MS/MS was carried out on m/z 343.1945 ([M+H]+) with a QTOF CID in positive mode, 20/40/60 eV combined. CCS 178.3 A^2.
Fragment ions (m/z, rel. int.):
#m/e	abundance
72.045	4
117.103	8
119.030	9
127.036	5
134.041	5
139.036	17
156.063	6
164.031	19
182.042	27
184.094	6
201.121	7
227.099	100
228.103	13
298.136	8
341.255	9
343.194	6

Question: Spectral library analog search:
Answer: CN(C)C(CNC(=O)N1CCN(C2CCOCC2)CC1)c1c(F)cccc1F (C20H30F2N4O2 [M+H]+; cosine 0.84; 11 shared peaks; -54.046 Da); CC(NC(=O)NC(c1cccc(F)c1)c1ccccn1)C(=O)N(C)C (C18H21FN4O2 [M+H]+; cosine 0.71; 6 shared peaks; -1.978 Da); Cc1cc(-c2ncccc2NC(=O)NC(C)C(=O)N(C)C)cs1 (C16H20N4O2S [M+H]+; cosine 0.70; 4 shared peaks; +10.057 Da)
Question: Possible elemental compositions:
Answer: C15H31FO5S (-1.2 ppm), C16H24F2N4O2 (+1.4 ppm), C15H29ClF2N2O2 (-3.9 ppm), C19H31FS2 (+6.1 ppm); 41 CHNOPSFCl formulas within 10 ppm
Question: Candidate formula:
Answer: C16H24F2N4O2
Question: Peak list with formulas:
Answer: 298.136 C14H18F2N3O2+; 227.099 C11H13F2N2O+; 201.121 C10H15F2N2+; 184.094 C10H12F2N+; 182.042 C9H6F2NO+; 164.031 C9H4F2N+; 139.036 C8H5F2+; 117.103 C5H13N2O+
Question: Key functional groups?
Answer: amide; tertiary amine; urea; benzene ring; aryl fluoride
Question: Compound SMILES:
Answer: CC(NC(=O)NCC(c1c(F)cccc1F)N(C)C)C(=O)N(C)C
